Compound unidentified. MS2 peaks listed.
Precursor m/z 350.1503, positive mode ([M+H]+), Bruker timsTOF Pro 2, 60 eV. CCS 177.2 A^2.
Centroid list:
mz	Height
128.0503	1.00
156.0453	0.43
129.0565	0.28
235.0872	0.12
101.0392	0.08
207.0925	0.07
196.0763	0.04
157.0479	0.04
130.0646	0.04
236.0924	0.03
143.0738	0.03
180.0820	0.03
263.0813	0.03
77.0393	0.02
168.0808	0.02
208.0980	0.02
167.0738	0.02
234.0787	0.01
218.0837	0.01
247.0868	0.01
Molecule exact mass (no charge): 349.1426. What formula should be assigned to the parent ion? C20H20N3O3+. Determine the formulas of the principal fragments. 235.0872 C15H11N2O+, 156.0453 C10H6NO+, 143.0738 C10H9N+, 130.0646 C9H8N+, 128.0503 C9H6N+, 101.0392 C8H5+. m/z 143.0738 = C10H9N+. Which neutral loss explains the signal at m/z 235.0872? C5H9NO2. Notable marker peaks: 77.0393 = phenyl. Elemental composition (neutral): C20H19N3O3. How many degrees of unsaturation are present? 13. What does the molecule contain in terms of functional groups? amide, benzene ring, pyridine. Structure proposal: CCNC(=O)COc1cccc(NC(=O)c2ccc3ncccc3c2)c1.
